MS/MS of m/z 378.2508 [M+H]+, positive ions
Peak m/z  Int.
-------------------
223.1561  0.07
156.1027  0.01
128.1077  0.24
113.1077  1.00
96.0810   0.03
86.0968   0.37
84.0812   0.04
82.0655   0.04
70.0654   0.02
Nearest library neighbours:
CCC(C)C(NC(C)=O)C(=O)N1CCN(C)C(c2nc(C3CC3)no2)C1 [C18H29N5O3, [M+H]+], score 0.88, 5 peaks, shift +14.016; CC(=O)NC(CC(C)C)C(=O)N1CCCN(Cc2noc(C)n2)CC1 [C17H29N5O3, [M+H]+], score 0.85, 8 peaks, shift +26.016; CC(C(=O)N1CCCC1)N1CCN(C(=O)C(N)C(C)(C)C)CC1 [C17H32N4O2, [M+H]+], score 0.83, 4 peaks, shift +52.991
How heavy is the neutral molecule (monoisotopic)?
377.2427
Composition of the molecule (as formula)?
C19H31N5O3
Proposed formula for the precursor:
C19H32N5O3+
Give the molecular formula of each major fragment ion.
128.1077 C7H14NO+, 113.1077 C6H13N2+, 86.0968 C5H12N+
Total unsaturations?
7
Canonical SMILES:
CC(=O)NC(CC(C)C)C(=O)N1CCCN(Cc2noc(C3CC3)n2)CC1
Which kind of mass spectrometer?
Bruker timsTOF Pro 2
CE:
40 eV
Collision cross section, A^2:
195.0
